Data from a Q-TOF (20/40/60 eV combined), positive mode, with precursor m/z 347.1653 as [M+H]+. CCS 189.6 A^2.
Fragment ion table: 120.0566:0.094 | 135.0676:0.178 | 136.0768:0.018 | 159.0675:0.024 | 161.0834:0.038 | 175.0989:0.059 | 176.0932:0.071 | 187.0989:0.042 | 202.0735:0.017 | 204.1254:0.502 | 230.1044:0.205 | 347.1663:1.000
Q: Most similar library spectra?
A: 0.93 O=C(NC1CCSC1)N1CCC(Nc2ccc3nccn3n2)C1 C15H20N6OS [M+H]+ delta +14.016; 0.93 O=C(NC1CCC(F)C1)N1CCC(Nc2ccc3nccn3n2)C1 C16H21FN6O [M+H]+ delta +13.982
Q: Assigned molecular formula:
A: C16H22N6OS
Q: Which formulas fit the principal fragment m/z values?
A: 230.1044 C11H12N5O+; 204.1254 C10H14N5+; 135.0676 C6H7N4+
Q: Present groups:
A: urea, thioether, pyrrolidine, imidazole
Q: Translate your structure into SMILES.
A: CC1CC(NC(=O)N2CCC(Nc3ccc4nccn4n3)C2)CS1
